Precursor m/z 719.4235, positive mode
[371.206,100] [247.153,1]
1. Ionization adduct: [2M+Na]+
2. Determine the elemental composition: C18H28N4O3
3. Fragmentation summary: 371.206 C18H28N4NaO3+
4. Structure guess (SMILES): CCCCC(=O)NCC1COCCN1C(=O)c1cc(C2CC2)n(C)n1
5. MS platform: Bruker timsTOF Pro 2
6. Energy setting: 60 eV
7. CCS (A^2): 273.9
